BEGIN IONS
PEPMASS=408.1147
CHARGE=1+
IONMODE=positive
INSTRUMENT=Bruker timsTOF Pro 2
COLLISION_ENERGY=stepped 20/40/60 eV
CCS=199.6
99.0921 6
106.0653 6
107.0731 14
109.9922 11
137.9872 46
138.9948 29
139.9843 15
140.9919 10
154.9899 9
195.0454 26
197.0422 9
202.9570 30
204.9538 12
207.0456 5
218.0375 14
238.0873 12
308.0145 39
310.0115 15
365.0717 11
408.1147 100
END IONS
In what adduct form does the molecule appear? [M+H]+. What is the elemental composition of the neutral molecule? C19H22ClN3O3S. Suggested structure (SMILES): CN1CCN(C(=O)c2cc(S(=O)(=O)N(C)c3ccccc3)ccc2Cl)CC1.
